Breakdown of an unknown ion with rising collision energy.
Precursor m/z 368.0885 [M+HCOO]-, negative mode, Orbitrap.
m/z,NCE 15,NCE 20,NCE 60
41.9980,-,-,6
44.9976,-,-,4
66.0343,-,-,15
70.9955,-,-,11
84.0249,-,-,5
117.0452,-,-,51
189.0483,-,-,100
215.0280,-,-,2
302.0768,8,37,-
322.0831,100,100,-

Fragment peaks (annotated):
322.0831 C15H14F2N3OS-; 302.0768 C15H13FN3OS-; 117.0452 C7H5N2-; 66.0343 C4H4N-
Which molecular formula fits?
C15H15F2N3OS
Proposed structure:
c1sc(-c2ccc(NC(=O)N3CCC(F)(F)C3)cc2)nc1C
